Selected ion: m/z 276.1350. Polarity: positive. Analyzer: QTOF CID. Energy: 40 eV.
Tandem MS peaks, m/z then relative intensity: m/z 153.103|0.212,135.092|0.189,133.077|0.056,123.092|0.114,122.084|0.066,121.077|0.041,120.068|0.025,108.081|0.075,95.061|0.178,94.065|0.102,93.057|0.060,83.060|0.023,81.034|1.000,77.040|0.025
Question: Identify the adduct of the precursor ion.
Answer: [M+H]+
Question: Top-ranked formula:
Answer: C14H17N3O3
Question: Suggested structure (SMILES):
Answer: C(=O)(NCc1ccoc1)C1CCOC1c1cnn(C)c1
Question: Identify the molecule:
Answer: (2S,3S)-N-[(furan-3-yl)methyl]-2-(1-methyl-1H-pyrazol-4-yl)oxolane-3-carboxamide
